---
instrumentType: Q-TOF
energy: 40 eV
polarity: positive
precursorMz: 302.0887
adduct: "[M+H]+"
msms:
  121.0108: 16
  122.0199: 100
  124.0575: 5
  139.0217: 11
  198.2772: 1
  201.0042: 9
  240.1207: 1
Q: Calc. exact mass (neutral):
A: 301.0806
Q: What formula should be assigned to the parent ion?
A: C13H20NO3S2+
Q: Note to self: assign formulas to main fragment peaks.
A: 201.0042 C8H9O2S2+, 139.0217 C7H7OS+, 122.0199 C7H6S+, 121.0108 C7H5S+
Q: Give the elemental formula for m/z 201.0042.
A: C8H9O2S2+
Q: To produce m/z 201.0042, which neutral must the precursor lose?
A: C5H11NO
Q: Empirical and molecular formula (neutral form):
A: C13H19NO3S2
Q: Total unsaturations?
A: 5
Q: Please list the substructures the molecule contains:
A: amide, sulfone, thioether, benzene ring
Q: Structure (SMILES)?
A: CC(C)CNC(=O)CSc1ccc(S(C)(=O)=O)cc1
